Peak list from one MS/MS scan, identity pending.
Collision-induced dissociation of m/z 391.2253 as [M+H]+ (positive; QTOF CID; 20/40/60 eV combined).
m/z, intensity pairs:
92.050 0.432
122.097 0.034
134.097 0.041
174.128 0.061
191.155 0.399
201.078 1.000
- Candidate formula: C22H26N6O
- SMILES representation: CCC1CN(C)c2ccccc2CN1C(=O)Nc1ccnn1Cc1ccccn1
